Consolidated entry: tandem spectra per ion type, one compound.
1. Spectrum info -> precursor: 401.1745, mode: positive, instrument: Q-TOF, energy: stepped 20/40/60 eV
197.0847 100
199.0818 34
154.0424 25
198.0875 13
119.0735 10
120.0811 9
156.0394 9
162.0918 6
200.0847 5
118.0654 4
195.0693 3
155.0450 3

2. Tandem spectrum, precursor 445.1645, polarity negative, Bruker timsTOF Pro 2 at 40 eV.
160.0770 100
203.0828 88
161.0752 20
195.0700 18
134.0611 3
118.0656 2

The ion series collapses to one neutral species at 400.1672 from 401.1745 as [M+H]+; 400.1663 from 445.1645 as [M+HCOO]-.
1. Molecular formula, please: C21H25ClN4O2
2. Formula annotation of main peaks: from the [M+HCOO]- precursor, 203.0828 C11H11N2O2-; 195.0700 C10H12ClN2-; 160.0770 C10H10NO-; 134.0611 C8H8NO-
3. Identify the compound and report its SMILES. CC(=O)Nc1cccc(C(C)NC(=O)N2CCN(c3cccc(Cl)c3)CC2)c1
4. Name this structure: 4-(3-chlorophenyl)-N-[1-(3-acetamidophenyl)ethyl]piperazine-1-carboxamide
